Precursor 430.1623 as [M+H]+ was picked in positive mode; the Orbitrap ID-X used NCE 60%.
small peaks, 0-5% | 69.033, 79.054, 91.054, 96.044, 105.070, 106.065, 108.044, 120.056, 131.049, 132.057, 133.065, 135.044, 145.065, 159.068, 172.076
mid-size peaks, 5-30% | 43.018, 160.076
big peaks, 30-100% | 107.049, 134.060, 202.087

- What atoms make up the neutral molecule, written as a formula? C22H19N7O3
- Structure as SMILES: c1cccc(-c2nc(Cn3nnc(-c4nc(-c5ccccn5)no4)c3C)c(C)o2)c1OC
